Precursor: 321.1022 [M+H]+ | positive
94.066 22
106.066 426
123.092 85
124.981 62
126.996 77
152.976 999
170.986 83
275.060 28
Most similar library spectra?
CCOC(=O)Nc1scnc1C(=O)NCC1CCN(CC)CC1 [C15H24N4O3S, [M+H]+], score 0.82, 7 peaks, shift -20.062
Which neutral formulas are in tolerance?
C10H19ClF2N2O5 (-0.4 ppm), C16H17ClF4 (-1.8 ppm), C14H16N4O3S (+1.9 ppm), C9H11F3N8O2 (-2.4 ppm), C15H9FN8 (+4.7 ppm); 73 CHNOPSFCl formulas within 10 ppm
Give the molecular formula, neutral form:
C14H16N4O3S
Label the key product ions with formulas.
170.986 C5H3N2O3S+, 152.976 C5HN2O2S+, 126.996 C4H3N2OS+, 124.981 C4HN2OS+, 123.092 C7H11N2+, 106.066 C7H8N+
Predicted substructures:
amide; carbamate; pyridine; thiazole
What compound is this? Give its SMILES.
CCOC(=O)Nc1scnc1C(=O)NCCc1cccnc1
MS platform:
Bruker timsTOF Pro 2
Which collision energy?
40 eV
CCS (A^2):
169.4
